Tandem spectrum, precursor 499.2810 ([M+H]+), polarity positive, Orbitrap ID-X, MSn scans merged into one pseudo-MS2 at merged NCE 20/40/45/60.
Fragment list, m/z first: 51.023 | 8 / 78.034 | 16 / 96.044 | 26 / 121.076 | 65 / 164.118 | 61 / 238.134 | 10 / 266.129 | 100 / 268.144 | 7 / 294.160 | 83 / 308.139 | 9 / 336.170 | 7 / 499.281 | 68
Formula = C29H34N6O2
Smiles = CCOc1nc2c(c(C)nn2-c2cccc(C)c2)c(C)c1CCC(=O)N1CCN(c2ccccn2)CC1
